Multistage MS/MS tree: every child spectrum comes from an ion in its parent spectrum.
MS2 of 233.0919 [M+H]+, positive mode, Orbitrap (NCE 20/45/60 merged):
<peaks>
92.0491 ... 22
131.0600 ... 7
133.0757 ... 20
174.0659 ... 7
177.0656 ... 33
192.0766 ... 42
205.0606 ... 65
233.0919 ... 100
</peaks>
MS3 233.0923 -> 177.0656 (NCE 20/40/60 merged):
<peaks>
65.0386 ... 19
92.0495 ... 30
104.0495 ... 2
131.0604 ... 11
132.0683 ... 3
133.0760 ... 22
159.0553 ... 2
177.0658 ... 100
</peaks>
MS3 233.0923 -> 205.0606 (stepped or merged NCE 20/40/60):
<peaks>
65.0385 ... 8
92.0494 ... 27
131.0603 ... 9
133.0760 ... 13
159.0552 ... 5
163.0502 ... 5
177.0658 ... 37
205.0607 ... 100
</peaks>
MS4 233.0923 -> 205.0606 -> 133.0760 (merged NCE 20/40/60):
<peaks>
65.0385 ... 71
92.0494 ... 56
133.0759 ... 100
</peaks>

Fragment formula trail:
C12H13N2O3+ -(C3H4O)-> C9H9N2O2+
C12H13N2O3+ -(C2H4)-> C10H9N2O3+ -(C2O3)-> C8H9N2+
formula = C12H12N2O3
smiles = CCn1c(=O)c(C)nc2cc(C(=O)O)ccc21
